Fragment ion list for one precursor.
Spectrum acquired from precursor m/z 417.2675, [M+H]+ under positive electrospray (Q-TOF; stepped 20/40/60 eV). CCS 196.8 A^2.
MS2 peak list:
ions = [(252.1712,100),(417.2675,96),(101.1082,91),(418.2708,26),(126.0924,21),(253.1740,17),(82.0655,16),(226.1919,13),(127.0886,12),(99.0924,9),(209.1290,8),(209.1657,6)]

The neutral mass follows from [M+H]+ as 417.2675 - 1.0073 = 416.2602 Da.
59 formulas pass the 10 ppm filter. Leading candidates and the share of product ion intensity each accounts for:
C20H34F2N4O3 +0.8 ppm, 92%
C15H32N10O4 -1.4 ppm, 92%
C23H33FN4O2 +3.5 ppm, 92%
C13H31F3N10O2 +4.5 ppm, 92%
Fragments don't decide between C23H33FN4O2 and C15H32N10O4 here. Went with C23H33FN4O2 (+3.5 ppm, RDBE 9).
The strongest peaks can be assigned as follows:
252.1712 C13H22N3O2+, loss of C10H12FN
226.1919 C12H24N3O+, loss of C11H10FNO
209.1290 C11H17N2O2+, loss of C12H17FN2
127.0886 C6H11N2O+, loss of C17H23FN2O
126.0924 C7H12NO+, loss of C16H22FN3O
101.1082 C5H13N2+, loss of C18H21FN2O2
99.0924 C5H11N2+, loss of C18H23FN2O2
82.0655 C5H8N+, loss of C18H26FN3O2
The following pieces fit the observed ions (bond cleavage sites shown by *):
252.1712 *C(=O)N1CCC(CC(=O)N2CCN(C)CC2)CC1
226.1919 *N1CCC(CC(=O)N2CCN(C)CC2)CC1
127.0886 *C(=O)N1CCN(C)CC1
101.1082 *N1CCN(C)CC1
Identified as 4-[2-(4-methylpiperazin-1-yl)-2-oxoethyl]-N-[(1r,3r)-3-(3-fluorophenyl)cyclobutyl]piperidine-1-carboxamide (C23H33FN4O2); SMILES: CN1CCN(C(=O)CC2CCN(C(=O)NC3CC(c4cccc(F)c4)C3)CC2)CC1
